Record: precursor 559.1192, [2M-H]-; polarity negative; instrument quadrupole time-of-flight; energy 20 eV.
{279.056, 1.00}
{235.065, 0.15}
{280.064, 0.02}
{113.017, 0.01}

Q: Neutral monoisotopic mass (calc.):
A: 280.0630
Q: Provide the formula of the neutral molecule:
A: C11H12N4O3S
Q: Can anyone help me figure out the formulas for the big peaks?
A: 279.056 C11H11N4O3S-
Q: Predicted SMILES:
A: CCc1cc(C(=O)NCc2nc(C(=O)O)cs2)n[nH]1
Q: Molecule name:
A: 2-{[(5-ethyl-1H-pyrazol-3-yl)formamido]methyl}-1,3-thiazole-4-carboxylic acid
